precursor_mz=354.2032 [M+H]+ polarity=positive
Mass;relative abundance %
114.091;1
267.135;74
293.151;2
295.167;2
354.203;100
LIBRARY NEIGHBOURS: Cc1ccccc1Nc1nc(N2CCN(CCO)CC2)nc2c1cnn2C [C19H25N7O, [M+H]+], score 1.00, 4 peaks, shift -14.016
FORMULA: C18H23N7O
PRECURSOR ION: C18H24N7O+
FRAGMENTS: 267.135 C14H15N6+
SMILES: n1c(N2CCN(CCO)CC2)nc(Nc2ccccc2)c2cnn(C)c12
INSTRUMENT: Orbitrap ID-X
COLLISION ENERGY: NCE 20%
